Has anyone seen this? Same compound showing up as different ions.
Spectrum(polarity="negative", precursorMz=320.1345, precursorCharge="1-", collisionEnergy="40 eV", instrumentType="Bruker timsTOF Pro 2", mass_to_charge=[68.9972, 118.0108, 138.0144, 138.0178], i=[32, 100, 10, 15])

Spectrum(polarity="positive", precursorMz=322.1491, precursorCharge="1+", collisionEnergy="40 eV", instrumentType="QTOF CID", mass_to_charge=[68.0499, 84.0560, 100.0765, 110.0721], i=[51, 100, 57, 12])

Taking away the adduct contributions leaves 321.1418 from 320.1345 as [M-H]-; 321.1418 from 322.1491 as [M+H]+.
1. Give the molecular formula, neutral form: C12H18F3N5O2
2. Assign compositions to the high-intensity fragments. from the [M-H]- precursor, 138.0178 C4H3F3NO-, 118.0108 C4H2F2NO-
3. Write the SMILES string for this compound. COC1CC(c2nncn2C)N(C(=O)NC(C)C(F)(F)F)C1
